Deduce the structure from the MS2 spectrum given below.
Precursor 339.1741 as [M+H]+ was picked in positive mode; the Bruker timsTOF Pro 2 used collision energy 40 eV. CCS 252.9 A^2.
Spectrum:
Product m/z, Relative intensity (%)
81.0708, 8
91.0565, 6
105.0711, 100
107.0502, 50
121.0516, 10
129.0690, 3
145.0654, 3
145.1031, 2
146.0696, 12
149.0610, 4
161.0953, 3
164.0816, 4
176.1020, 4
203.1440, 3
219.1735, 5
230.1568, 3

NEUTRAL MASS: 338.1664
PRECURSOR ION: C17H27N2O3S+
FRAGMENTS: 107.0502 C7H7O+, 105.0711 C8H9+, 81.0708 C6H9+
FORMULA: C17H26N2O3S
SMILES: COc1ccccc1C1(CNS(=O)(=O)N(C)C(C)C2CC2)CC1
NAME: [(1-cyclopropylethyl)(methyl)sulfamoyl]({[1-(2-methoxyphenyl)cyclopropyl]methyl})amine
